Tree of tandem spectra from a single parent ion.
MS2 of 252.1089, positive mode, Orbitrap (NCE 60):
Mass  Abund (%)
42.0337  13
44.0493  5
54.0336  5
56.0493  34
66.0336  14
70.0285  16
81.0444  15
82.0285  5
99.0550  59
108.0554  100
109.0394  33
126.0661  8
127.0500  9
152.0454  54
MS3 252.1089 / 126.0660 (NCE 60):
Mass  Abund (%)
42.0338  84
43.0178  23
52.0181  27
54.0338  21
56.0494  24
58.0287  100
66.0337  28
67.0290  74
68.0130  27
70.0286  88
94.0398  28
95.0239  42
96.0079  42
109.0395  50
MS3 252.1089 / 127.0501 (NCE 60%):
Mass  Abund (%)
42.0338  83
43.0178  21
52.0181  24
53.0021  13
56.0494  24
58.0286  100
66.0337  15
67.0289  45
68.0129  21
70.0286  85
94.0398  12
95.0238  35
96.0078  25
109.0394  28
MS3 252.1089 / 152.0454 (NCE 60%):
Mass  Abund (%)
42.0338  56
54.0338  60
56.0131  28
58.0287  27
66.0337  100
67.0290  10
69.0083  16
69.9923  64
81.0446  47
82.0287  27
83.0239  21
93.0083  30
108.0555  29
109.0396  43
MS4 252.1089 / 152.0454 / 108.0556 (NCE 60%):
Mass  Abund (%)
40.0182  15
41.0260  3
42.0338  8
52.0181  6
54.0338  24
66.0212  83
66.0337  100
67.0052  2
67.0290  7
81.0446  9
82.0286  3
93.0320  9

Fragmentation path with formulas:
C10H14N5O3+, minus C5H6N2O2 gives C5H8N3O+
C10H14N5O3+, minus C5H7N3O gives C5H7N2O2+
C10H14N5O3+, minus C4H8N2O gives C6H6N3O2+, minus CO2 gives C5H6N3+
ADDUCT: [M+H]+
FORMULA: C10H13N5O3
SMILES: C(=O)(Nc1ccnc(OC)n1)N1CCNC(=O)C1
